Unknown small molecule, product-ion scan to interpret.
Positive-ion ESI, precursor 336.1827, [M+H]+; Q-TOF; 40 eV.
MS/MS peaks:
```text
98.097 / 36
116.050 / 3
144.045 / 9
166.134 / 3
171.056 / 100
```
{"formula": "C19H21N5O", "smiles": "c1ccc(-c2n[nH]cc2C(=O)N2CCC(Cn3cccn3)CC2)cc1", "name": "1-(3-phenyl-1H-pyrazole-4-carbonyl)-4-[(1H-pyrazol-1-yl)methyl]piperidine"}
